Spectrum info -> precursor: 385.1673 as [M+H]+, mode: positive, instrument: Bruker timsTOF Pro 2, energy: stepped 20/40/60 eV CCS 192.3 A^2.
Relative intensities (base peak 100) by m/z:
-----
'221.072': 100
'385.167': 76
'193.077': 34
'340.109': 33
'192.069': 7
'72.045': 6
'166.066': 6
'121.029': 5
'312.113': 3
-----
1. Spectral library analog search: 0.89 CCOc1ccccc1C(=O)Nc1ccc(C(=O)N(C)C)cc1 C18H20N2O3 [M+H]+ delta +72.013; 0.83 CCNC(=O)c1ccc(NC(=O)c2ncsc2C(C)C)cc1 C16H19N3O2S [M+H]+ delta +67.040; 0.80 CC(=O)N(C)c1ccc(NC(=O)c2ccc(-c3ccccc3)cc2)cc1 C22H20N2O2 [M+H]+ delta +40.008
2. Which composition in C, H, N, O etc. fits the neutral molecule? C23H20N4O2
3. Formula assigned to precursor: C23H21N4O2+
4. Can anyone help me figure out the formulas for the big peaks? 340.109 C21H14N3O2+; 221.072 C14H9N2O+; 193.077 C13H9N2+; 192.069 C13H8N2+; 72.045 C3H6NO+
5. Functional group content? amide; benzene ring; imidazole
6. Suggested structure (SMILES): c1ccc2c(c1)ncn2-c1ccc(C(=O)Nc2ccc(C(=O)N(C)C)cc2)cc1
